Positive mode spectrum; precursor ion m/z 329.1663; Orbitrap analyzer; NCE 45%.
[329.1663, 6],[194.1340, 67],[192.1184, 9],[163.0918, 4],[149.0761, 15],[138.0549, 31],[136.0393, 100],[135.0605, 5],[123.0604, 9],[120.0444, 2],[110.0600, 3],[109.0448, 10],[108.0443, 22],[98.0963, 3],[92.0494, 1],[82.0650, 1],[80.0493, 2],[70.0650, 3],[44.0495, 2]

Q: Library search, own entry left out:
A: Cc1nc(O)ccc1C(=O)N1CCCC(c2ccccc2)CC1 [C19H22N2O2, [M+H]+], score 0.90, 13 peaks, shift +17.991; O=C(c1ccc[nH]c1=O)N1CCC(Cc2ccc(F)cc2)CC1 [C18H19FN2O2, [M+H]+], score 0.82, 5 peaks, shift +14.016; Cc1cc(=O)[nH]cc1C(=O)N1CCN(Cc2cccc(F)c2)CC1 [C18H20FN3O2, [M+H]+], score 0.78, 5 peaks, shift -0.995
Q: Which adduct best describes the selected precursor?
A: [M+H]+
Q: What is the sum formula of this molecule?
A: C19H21FN2O2
Q: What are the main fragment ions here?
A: 194.1340 C12H17FN+, 138.0549 C7H8NO2+, 136.0393 C7H6NO2+
Q: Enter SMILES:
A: O=C(c1c[nH]c(=O)cc1C)N1CCCC(c2ccc(F)cc2)CC1
